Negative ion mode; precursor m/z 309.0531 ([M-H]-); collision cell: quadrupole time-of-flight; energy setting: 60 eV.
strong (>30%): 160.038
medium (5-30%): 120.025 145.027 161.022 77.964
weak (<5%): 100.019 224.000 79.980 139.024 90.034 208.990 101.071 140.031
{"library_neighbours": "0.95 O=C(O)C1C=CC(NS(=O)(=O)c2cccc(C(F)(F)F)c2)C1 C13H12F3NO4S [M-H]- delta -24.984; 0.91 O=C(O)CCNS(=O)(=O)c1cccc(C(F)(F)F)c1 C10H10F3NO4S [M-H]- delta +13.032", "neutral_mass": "310.0599", "formula": "C11H13F3N2O3S", "smiles": "CC(=O)NCCNS(=O)(=O)c1cccc(C(F)(F)F)c1"}
